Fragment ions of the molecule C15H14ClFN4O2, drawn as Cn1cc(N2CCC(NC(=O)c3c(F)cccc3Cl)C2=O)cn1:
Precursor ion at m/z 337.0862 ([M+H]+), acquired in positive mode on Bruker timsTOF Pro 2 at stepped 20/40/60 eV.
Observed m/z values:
156.9862 (100, C7H3ClFO+), 164.0824 (82, C8H10N3O+), 128.9906 (25, C6H3ClF+), 337.0872 (19, C15H15ClFN4O2+), 110.0718 (7, C5H8N3+), 108.9843 (6, C6H2Cl+), 108.0564 (5), 136.0509 (4, C6H6N3O+), 95.0614 (4), 136.0876 (4), 319.0763 (3, C15H13ClFN4O+), 122.0719 (3)
